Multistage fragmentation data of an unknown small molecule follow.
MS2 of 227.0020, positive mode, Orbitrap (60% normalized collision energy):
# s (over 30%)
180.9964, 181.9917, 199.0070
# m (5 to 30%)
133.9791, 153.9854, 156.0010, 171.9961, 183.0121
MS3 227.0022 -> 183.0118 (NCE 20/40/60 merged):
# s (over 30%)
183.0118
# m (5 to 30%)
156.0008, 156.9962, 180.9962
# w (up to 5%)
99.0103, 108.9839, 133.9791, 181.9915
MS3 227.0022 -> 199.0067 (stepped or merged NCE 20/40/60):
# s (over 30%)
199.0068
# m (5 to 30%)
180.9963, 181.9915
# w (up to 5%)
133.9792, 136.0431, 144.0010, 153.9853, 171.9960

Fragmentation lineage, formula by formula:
C9H5ClFN2O2+ -(CO2)-> C8H5ClFN2+
C9H5ClFN2O2+ -(CO)-> C8H5ClFN2O+
Adduct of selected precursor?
[M+H]+
Write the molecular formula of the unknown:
C9H4ClFN2O2
Structure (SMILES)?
O=C(O)c1ncc2cc(Cl)c(F)cc2n1
